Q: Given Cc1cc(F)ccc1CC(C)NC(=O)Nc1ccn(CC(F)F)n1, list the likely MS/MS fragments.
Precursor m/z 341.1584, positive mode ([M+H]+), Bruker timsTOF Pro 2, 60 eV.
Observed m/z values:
**Large (over 30%)** 123.0611
**Medium (5 to 30%)** 174.0482 [C6H6F2N3O+], 154.0416 [C6H5FN3O+], 103.0549, 77.0390 [C6H5+]
**Small (up to 5%)** 148.0688 [C5H8F2N3+], 111.0355 [C5H4FN2+], 97.0451 [C6H6F+]
Collision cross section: 171.6
